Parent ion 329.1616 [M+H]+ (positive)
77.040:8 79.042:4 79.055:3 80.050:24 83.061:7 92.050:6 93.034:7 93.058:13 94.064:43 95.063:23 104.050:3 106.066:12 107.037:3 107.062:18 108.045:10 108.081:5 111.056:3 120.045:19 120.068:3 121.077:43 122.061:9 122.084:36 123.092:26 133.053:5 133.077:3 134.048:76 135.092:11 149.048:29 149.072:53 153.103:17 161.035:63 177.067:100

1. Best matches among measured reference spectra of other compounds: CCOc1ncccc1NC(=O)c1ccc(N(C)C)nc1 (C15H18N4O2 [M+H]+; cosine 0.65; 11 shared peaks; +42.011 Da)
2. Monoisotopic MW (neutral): 328.1535
3. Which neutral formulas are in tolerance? C14H29FO3S2 (+0.3 ppm), C17H20N4O3 (+2.4 ppm), C15H25N2O4P (-2.7 ppm), C10H17FN10O2 (+7.1 ppm), C14H24N4O3S (-7.9 ppm); 44 CHNOPSFCl formulas within 10 ppm
4. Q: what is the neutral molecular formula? C17H20N4O3
5. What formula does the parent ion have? C17H21N4O3+
6. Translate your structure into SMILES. Cn1nccc1C1OCCC1CNc1cccc2c1oc(=O)n2C
7. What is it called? 3-methyl-7-({[(2R,3S)-2-(1-methyl-1H-pyrazol-5-yl)oxolan-3-yl]methyl}amino)-2,3-dihydro-1,3-benzoxazol-2-one
8. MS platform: Bruker timsTOF Pro 2
9. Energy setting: 60 eV
10. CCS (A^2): 169.8
